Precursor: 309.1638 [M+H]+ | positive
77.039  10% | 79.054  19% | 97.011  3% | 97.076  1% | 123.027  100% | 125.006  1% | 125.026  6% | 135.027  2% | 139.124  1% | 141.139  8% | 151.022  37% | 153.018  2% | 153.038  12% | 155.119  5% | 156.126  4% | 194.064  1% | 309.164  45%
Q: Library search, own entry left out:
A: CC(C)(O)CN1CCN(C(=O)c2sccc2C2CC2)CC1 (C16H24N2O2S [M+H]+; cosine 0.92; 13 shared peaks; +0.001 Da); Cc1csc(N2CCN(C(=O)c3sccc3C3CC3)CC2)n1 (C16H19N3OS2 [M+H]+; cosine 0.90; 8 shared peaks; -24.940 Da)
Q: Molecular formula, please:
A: C16H24N2O2S
Q: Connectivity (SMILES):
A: CCC(O)CN1CCN(C(=O)c2sccc2C2CC2)CC1
Q: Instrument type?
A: Bruker timsTOF Pro 2
Q: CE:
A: stepped 20/40/60 eV
Q: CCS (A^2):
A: 177.9
